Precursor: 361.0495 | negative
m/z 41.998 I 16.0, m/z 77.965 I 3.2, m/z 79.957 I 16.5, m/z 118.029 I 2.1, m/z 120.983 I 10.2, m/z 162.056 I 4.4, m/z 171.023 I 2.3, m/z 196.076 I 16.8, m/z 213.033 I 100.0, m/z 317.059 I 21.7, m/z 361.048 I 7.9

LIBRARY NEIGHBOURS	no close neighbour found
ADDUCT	[M-H]-
FORMULA	C16H14N2O6S
DIAGNOSTIC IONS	41.998 = cyanate
CLASS	Benzenoids > Benzene and substituted derivatives > Anilides
GROUPS	carboxylic acid, amide, sulfonamide, benzene ring
NAME	Phthalylsulfacetamide
SMILES	CC(=O)NS(=O)(=O)c1ccc(NC(=O)c2ccccc2C(=O)O)cc1
INSTRUMENT	Orbitrap ID-X
COLLISION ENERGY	NCE 15/20/60 merged
